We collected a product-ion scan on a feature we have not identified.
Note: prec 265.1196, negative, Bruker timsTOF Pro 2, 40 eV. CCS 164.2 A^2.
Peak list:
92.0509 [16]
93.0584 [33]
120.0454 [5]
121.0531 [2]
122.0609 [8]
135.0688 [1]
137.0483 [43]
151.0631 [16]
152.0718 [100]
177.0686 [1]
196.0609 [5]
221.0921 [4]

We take [M-H]-, so the intact neutral weighs 265.1196 + 1.0073 = 266.1269 Da.
Entry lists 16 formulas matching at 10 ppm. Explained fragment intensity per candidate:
C13H18N2O4 +0.8 ppm, 100%
C8H19ClN6O2 +4.0 ppm, 38%
C14H14N6 -4.2 ppm, 30%
C7H19N6O3P +4.7 ppm, 91%
C11H15FN6O -8.5 ppm, 96%
A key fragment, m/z 221.0921, matches C11H13N2O3- derived from C13H18N2O4 and has no counterpart in C11H15FN6O.
The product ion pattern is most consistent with C13H18N2O4 (mass error +0.8 ppm, RDBE 6).
Subformula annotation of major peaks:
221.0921 C11H13N2O3-, loss of C2H4O
152.0718 C8H10NO2-, loss of C5H7NO2
151.0631 C8H9NO2-, loss of C5H8NO2
137.0483 C7H7NO2-, loss of C6H10NO2
122.0609 C7H8NO-, loss of C6H9NO3
120.0454 C7H6NO-, loss of C6H11NO3
93.0584 C6H7N-, loss of C7H10NO4
92.0509 C6H6N-, loss of C7H11NO4
Identified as COC(=O)c1c(C)[nH]c(C(=O)N2CCOCC2)c1C (molecular formula C13H18N2O4).
